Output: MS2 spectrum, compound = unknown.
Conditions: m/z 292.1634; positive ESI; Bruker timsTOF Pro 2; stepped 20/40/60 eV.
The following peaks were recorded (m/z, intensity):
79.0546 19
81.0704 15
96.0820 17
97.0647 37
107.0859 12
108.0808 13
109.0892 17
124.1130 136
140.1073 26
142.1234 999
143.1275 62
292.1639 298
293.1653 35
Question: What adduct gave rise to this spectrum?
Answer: [M+H]+
Question: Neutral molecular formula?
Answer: C13H20F3N3O
Question: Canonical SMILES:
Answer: CC(O)C1CCN(Cc2nccn2CC(F)(F)F)CC1
